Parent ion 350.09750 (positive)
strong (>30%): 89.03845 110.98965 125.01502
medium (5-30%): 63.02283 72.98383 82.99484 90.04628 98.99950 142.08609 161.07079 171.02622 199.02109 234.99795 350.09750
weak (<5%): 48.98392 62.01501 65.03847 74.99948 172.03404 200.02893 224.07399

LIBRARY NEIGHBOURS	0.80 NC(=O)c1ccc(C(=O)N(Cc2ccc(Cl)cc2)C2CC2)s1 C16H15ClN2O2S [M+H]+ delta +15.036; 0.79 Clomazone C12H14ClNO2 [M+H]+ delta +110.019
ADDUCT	[M+H]+
FORMULA	C18H20ClNO2S
FRAGMENTS	142.08609 C7H12NO2+, 125.01502 C7H6Cl+, 110.98965 C5H3OS+, 90.04628 C7H6+, 89.03845 C7H5+, 82.99484 C4H3S+, 63.02283 C5H3+
DIAGNOSTIC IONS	125.01502 = chlorobenzyl
GROUPS	amide; benzene ring; piperidine; thiophene; aryl chloride
SMILES	c1cc(COCC2CCN(C(=O)c3ccsc3)CC2)ccc1Cl
INSTRUMENT	Orbitrap ID-X, MSn scans merged into one pseudo-MS2
COLLISION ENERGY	merged NCE 20/30/40/60
